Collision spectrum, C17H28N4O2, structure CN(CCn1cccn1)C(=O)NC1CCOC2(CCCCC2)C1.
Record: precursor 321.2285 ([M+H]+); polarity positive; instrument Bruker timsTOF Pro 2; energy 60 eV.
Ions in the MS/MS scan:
(67.056, 9) (68.051, 4) (69.046, 3) (77.040, 16) (79.055, 18) (81.071, 37) (82.030, 3) (91.055, 9) (93.071, 12) (95.061, 37) (99.081, 8) (101.072, 41) (107.086, 5) (113.071, 6) (124.087, 2) (126.103, 2) (127.087, 100) (139.088, 18) (152.083, 8) (157.097, 3)
